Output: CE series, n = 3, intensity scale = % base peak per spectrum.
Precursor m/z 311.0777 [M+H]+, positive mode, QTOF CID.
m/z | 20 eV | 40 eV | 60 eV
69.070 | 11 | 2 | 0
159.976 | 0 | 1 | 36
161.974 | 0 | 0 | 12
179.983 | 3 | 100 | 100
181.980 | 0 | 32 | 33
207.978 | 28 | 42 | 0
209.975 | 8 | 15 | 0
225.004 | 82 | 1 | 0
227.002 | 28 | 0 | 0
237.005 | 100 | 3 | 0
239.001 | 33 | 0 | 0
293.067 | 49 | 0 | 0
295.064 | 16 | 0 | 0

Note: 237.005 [C8H5ClF3N2O+] is the top peak at low CE, replaced by 179.983 [C6H2ClF3N+] once the energy is high.
Question: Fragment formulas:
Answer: 293.067 C12H13ClF3N2O+, 237.005 C8H5ClF3N2O+, 225.004 C7H5ClF3N2O+, 207.978 C7H2ClF3NO+, 179.983 C6H2ClF3N+, 159.976 C6HClF2N+, 69.070 C5H9+
Question: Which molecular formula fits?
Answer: C12H14ClF3N2O2
Question: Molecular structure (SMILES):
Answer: CC(C)C(O)CNC(=O)c1ncc(C(F)(F)F)cc1Cl
